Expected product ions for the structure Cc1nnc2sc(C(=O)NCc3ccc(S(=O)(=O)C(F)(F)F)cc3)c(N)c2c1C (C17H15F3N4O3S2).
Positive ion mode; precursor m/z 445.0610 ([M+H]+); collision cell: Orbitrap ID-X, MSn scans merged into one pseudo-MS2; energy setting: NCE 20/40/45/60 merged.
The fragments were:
42.0339 [119]
44.9794 [95]
65.0386 [155]
93.0447 [81]
105.0447 [100]
119.0603 [134]
134.0059 [86]
134.0713 [403]
146.0713 [185]
151.0325 [109]
161.0168 [133]
178.0435 [744]
179.0513 [965]
180.0591 [472]
193.0545 [142]
194.0384 [135]
206.0384 [1000]
207.0465 [299]
312.1050 [94]
445.0611 [260]
